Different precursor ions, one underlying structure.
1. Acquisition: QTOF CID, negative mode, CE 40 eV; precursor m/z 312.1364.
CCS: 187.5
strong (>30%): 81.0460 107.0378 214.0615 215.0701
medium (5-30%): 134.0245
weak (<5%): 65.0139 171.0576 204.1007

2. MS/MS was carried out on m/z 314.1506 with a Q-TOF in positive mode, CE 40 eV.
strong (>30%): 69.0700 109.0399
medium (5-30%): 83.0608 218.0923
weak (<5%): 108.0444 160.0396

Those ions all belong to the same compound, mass 313.1437 from 312.1364 as [M-H]-, 313.1433 from 314.1506 as [M+H]+.
Formula: C17H19N3O3
Fragments: from the [M-H]- precursor, 215.0701 C13H11O3-; 214.0615 C11H8N3O2-; 134.0245 C7H4NO2-; 107.0378 C6H5NO-; 81.0460 C4H5N2-
Smiles: Cn1cc(C(=O)Nc2ccc(OC(=O)C3CCCC3)cc2)cn1
Name: 4-(1-methyl-1H-pyrazole-4-amido)phenyl cyclopentanecarboxylate
